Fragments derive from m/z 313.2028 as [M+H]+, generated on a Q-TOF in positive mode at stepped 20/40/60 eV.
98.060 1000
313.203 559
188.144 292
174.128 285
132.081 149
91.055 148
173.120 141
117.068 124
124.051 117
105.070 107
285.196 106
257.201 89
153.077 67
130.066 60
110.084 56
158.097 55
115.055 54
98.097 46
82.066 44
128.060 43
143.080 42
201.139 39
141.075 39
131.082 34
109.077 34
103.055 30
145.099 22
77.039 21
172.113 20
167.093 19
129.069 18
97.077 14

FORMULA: C18H24N4O
FRAGMENTS: 188.144 C13H18N+; 174.128 C12H16N+; 132.081 C9H10N+
SMILES: n1(C)nnc(C(=O)N2CCC(C)(C)C(c3ccccc3)C2)c1C
